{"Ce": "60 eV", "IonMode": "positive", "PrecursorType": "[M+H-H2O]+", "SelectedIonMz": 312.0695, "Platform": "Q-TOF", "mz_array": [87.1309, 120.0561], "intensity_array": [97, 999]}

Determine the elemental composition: C14H16FNO5S. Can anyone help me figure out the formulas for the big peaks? 120.0561 C8H8O+. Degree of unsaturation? 7. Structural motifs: carboxylic acid, methoxy, sulfonamide, benzene ring. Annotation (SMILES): COc1ccc(S(=O)(=O)N2CCC=C(F)C2)c(CC(=O)O)c1.
